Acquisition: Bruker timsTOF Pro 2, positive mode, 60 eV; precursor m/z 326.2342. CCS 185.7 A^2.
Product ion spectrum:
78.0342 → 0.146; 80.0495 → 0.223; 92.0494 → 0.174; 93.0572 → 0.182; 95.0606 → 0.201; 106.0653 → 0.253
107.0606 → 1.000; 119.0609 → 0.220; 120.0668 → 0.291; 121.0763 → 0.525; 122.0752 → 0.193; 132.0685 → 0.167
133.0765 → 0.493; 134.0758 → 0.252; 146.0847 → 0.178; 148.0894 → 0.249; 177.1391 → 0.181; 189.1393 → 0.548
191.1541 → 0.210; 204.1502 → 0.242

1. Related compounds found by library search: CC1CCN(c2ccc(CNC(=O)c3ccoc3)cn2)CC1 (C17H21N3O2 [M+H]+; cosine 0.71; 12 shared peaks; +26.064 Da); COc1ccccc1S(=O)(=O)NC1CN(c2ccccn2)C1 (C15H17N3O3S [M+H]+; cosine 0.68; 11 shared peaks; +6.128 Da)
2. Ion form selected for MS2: [M+H]+
3. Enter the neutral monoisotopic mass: 325.2266
4. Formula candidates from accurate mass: C19H27N5 (+0.9 ppm), C16H28FN5O (-2.7 ppm), C14H33FN3O2P (-7.7 ppm), C16H31N5S (-9.5 ppm); 15 CHNOPSFCl formulas within 10 ppm
5. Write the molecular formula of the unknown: C19H27N5
6. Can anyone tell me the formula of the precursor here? C19H28N5+
7. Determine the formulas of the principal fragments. 204.1502 C12H18N3+; 189.1393 C12H17N2+; 133.0765 C8H9N2+; 121.0763 C7H9N2+; 120.0668 C7H8N2+; 107.0606 C6H7N2+; 106.0653 C7H8N+; 80.0495 C5H6N+
8. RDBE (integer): 9
9. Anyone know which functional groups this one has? secondary amine; pyridine
10. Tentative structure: c1(N2CCCCCC2)ccc(CNC(C)c2nccnc2C)cn1
